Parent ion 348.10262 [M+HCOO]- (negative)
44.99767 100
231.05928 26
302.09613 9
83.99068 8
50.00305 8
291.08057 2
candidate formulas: C15H14F5N (-0.7 ppm), C15H17N3O2S (+0.9 ppm), C8H17N9S2 (-1.4 ppm); 20 CHNOPSFCl formulas within 5 ppm
formula: C15H17N3O2S
precursor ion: C16H18N3O4S-
fragments: 302.09613 C15H16N3O2S-; 231.05928 C12H11N2OS-; 83.99068 C3H2NS-
smiles: C(=O)(NCC)c1nc(C(=O)NCCc2ccccc2)cs1
name: N2-ETHYL-N4-(2-PHENYLETHYL)-1,3-THIAZOLE-2,4-DICARBOXAMIDE
instrument: Orbitrap ID-X
collision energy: stepped or merged NCE 15/20/60
